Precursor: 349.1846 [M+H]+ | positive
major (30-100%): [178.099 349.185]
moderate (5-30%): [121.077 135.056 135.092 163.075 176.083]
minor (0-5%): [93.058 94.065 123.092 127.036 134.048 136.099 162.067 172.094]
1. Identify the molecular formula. C18H22F2N4O
2. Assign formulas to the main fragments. 178.099 C9H12N3O+; 163.075 C8H9N3O+; 121.077 C7H9N2+
3. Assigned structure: CCN(Cc1c(F)cccc1F)C(=O)NCc1ccc(N(C)C)nc1
4. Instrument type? Bruker timsTOF Pro 2
5. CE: stepped 20/40/60 eV
6. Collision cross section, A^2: 183.5
